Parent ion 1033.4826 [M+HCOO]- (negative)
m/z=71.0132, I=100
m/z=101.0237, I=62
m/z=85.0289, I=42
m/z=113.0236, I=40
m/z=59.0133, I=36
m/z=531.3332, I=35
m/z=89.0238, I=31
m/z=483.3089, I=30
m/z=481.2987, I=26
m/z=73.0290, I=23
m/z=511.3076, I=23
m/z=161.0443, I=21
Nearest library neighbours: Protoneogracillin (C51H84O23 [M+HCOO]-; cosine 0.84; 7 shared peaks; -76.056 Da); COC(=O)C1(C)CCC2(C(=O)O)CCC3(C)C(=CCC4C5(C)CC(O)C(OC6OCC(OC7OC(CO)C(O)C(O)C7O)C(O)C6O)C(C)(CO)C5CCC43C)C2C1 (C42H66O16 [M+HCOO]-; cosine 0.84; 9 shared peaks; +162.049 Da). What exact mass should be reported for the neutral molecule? 988.4879. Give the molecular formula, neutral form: C48H76O21. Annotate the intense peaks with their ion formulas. 113.0236 C5H5O3-, 101.0237 C4H5O3-, 85.0289 C4H5O2-, 71.0132 C3H3O2-, 59.0133 C2H3O2-. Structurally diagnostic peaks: 113.0236 = hexuronic-acid or hexose ring fragment; 59.0133 = acetate or sugar cross-ring ion. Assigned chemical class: Lipids and lipid-like molecules / Prenol lipids. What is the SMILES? COC(=O)C1(C)CCC2(C(=O)OC3OC(CO)C(O)C(O)C3O)CCC3(C)C(=CCC4C5(C)CC(O)C(OC6OCC(OC7OC(CO)C(O)C(O)C7O)C(O)C6O)C(C)(CO)C5CCC43C)C2C1. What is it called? Esculentoside H. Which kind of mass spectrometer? Orbitrap ID-X. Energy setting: NCE 60.
